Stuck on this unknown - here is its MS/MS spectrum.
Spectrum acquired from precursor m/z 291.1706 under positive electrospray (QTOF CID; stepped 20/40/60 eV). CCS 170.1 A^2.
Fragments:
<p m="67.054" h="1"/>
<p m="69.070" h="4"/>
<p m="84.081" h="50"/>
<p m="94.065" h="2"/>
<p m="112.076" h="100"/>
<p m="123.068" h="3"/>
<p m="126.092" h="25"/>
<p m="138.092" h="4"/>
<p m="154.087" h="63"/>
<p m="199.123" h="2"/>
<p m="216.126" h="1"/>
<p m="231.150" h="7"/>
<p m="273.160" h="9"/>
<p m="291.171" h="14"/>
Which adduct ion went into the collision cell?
[M+H]+
What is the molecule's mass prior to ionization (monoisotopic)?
290.1630
Looking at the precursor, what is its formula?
C16H23N2O3+
Which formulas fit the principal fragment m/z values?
273.160 C16H21N2O2+, 154.087 C8H12NO2+, 126.092 C7H12NO+, 112.076 C6H10NO+, 84.081 C5H10N+
What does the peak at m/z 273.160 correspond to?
C16H21N2O2+
Which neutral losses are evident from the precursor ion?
H2O (water) to 273.160
Which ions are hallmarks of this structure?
84.081 = tetrahydropyridinium (piperidine type)
Assigned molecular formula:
C16H22N2O3
Rings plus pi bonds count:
7
Which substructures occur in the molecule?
amide, methoxy, benzene ring, piperidine
In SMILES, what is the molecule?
O=C(C)N1CCCC(C(=O)Nc2cc(C)ccc2OC)C1
Which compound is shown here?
1-acetyl-N-(2-methoxy-5-methylphenyl)piperidine-3-carboxamide
